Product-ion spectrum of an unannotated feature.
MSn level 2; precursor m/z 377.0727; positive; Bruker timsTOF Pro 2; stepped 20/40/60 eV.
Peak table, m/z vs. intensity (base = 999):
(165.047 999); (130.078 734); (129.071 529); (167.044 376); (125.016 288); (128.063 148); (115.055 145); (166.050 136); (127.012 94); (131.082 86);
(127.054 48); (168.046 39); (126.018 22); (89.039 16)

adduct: [M+H]+
neutral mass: 376.0648
fragments: 165.047 C10H10Cl+, 130.078 C10H10+, 129.071 C10H9+
formula: C18H17ClN2O3S
rdbe: 11
smiles: C(NS(=O)(=O)Cc1noc2ccccc12)(c1ccc(Cl)cc1)C1CC1
